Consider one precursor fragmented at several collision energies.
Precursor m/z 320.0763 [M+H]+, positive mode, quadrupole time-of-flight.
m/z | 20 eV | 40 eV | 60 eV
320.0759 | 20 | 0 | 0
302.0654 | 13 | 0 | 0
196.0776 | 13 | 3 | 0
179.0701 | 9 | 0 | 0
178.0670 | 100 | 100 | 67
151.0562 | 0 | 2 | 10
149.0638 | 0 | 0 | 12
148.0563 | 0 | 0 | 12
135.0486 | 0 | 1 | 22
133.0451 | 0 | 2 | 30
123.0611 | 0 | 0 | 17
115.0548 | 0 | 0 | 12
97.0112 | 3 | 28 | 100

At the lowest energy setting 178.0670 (C10H9FNO+) is the base peak; at the highest, 97.0112 (C5H5S+) is.
Assign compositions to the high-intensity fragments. 302.0654 C16H13FNO2S+, 196.0776 C10H11FNO2+, 178.0670 C10H9FNO+, 151.0562 C9H8FO+, 148.0563 C9H7FN+, 133.0451 C9H6F+, 123.0611 C8H8F+, 115.0548 C9H7+. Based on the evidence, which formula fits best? C16H14FNO3S. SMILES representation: O=C(O)c1ccc(F)c2c1CN(C(=O)Cc1ccsc1)CC2. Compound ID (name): 5-fluoro-2-[2-(thiophen-3-yl)acetyl]-1,2,3,4-tetrahydroisoquinoline-8-carboxylic acid.
